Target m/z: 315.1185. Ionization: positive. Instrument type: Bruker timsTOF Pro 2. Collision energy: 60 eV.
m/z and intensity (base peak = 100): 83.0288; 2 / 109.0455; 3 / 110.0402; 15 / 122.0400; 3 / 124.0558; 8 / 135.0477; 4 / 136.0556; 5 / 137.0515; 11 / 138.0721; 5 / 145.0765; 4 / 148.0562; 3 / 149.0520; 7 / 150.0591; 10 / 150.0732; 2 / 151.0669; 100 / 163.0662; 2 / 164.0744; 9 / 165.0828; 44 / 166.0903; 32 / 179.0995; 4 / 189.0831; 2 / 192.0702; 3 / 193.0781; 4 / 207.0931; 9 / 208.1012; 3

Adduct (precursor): [M+H]+. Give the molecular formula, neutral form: C14H19FN2O3S. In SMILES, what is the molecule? C1CN(C(=O)CS(=O)(=O)CCC)c2ccc(F)cc2N1C.
